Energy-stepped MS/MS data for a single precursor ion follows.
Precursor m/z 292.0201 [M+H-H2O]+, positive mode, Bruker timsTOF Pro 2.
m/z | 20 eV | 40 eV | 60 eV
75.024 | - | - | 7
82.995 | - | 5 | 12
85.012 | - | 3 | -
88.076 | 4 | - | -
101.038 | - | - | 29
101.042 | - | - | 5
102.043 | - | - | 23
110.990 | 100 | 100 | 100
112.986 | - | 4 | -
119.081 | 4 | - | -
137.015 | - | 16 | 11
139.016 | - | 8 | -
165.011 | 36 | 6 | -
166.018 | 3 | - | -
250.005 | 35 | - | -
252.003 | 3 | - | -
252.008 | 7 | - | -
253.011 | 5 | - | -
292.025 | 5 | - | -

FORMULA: C14H12ClNO3S
SMILES: O=C(O)CC(NC(=O)c1ccsc1)c1ccccc1Cl
NAME: 3-(2-chlorophenyl)-3-[(thiophen-3-yl)formamido]propanoic acid
